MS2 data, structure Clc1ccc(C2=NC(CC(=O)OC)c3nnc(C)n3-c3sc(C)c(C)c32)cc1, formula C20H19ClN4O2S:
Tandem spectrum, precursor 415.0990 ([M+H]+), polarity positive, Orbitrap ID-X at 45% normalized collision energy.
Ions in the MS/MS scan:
119.0855/100 | 135.0804/6 | 138.9945/8 | 218.0750/34 <C11H12N3S+> | 238.0563/6 | 246.0699/18 <C12H12N3OS+> | 289.0566/19 | 314.0518/9 <C16H13ClN3S+> | 341.0626/61 <C17H14ClN4S+> | 342.0702/63 | 355.0776/13 <C18H16ClN4S+> | 383.0733/7 <C19H16ClN4OS+>
